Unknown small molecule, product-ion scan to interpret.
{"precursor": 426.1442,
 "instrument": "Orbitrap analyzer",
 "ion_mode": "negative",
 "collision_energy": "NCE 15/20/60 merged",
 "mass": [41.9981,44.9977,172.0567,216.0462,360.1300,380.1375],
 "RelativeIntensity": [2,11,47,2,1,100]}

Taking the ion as [M+HCOO]-, the neutral mass is 426.1442 - 44.9982 = 381.1460 Da.
Taking C19H19F4N3O from the 48 candidates at 5 ppm (-1.1 ppm error, RDBE 10).
Fragments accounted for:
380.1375 C19H18F4N3O-, loss of formic acid from the adduct (CH2O2)
172.0567 C11H7FN-, loss of C9H13F3N2O3
Bond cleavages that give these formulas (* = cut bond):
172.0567 *c1ccc(-c2cccc(F)c2)nc1
Solution: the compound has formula C19H19F4N3O and SMILES O=C(NC1CCN(CC(F)(F)F)CC1)c1ccc(-c2cccc(F)c2)nc1.
What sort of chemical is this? Phenylpyridines
